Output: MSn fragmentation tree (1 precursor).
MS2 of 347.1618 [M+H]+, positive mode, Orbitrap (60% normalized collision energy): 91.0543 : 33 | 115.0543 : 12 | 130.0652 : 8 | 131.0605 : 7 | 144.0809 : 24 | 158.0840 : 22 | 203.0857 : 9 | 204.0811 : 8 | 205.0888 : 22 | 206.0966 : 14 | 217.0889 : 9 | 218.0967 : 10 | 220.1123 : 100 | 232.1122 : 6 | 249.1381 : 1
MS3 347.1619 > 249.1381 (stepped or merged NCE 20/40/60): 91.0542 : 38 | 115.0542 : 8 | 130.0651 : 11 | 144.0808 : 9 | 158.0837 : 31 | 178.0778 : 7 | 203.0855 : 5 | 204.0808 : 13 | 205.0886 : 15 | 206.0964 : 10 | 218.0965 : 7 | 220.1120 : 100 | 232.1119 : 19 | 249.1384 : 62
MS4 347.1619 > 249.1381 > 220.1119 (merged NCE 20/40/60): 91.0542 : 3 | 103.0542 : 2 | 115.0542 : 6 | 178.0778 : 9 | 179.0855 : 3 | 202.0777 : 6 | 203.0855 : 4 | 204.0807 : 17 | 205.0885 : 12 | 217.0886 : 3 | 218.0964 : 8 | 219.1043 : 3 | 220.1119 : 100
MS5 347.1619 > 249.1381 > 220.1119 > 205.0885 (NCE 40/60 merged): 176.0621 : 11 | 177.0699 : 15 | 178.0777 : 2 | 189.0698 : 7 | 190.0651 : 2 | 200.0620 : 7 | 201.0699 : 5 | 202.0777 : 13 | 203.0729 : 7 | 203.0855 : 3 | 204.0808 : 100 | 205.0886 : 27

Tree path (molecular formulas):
C19H19N6O+ -(C2H2N4O)-> C17H17N2+ -(CH3N)-> C16H14N+ -(CH3)-> C15H11N+
{"formula": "C19H18N6O", "smiles": "O=C(NCCc1c[nH]c2ccccc12)C(c1ccccc1)n1cnnn1", "name": "EiM08-18158"}
